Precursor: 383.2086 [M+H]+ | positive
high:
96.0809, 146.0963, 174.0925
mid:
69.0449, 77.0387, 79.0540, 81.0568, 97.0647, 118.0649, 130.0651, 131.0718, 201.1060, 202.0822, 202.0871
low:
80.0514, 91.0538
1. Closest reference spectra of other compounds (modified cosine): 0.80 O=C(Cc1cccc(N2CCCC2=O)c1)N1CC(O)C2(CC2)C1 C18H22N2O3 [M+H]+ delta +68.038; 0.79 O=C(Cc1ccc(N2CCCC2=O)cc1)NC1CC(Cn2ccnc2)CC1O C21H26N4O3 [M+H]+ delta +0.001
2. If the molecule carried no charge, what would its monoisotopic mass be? 382.2005
3. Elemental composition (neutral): C21H26N4O3
4. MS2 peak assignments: 202.0871 C12H12NO2+; 174.0925 C11H12NO+; 118.0649 C8H8N+; 96.0809 C6H10N+; 69.0449 C3H5N2+
5. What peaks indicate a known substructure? 91.0538 = benzyl/tropylium; 77.0387 = phenyl
6. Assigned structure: O=C(Cc1cccc(N2CCCC2=O)c1)NC1CC(Cn2ccnc2)CC1O
7. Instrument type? Bruker timsTOF Pro 2
8. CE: 60 eV
9. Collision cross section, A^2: 188.9
